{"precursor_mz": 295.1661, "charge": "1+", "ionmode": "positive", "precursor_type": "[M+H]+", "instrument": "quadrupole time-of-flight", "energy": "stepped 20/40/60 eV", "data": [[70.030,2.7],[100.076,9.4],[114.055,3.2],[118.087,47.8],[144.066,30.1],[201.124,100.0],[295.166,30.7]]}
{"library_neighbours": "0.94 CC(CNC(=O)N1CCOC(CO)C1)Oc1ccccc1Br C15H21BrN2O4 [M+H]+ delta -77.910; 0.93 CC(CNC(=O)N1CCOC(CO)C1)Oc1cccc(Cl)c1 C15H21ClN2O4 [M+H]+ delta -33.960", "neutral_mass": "294.1580", "formula": "C15H22N2O4", "precursor_ion": "C15H23N2O4+", "fragments": "201.124 C9H17N2O3+; 144.066 C6H10NO3+; 118.087 C5H12NO2+; 114.055 C5H8NO2+; 100.076 C5H10NO+", "diagnostic_ions": "100.076 = methylene-morpholinium", "smiles": "CC(CNC(=O)N1CCOC(CO)C1)Oc1ccccc1"}
